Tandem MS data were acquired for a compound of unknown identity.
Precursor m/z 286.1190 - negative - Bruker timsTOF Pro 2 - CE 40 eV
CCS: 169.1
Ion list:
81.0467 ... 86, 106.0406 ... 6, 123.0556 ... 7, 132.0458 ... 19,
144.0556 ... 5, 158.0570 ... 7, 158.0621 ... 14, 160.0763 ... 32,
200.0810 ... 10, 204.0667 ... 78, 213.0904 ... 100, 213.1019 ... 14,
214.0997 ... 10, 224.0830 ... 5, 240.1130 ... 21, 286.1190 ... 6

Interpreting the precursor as [M-H]- gives M = 286.1190 + 1.0073, i.e. 287.1263 Da.
Accurate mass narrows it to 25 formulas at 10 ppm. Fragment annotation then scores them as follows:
C9H18N7O2P +1.1 ppm, 100%
C15H17N3O3 -2.5 ppm, 100%
C8H14FN9O2 +2.9 ppm, 100%
C8H22N3O6P +5.8 ppm, 89%
Coverage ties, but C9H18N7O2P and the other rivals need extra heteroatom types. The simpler C15H17N3O3 is right (-2.5 ppm; RDBE 9).
Going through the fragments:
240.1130 C14H14N3O-, loss of formic acid (or H2O + CO) (CH2O2)
204.0667 C11H10NO3-, loss of C4H6N2
160.0763 C10H10NO-, loss of C5H6N2O2
132.0458 C8H6NO-, loss of C7H10N2O2
81.0467 C4H5N2-, loss of C11H11NO3
Final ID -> CC(Cc1ccc(NC(=O)c2cncn2C)cc1)C(=O)O | C15H17N3O3
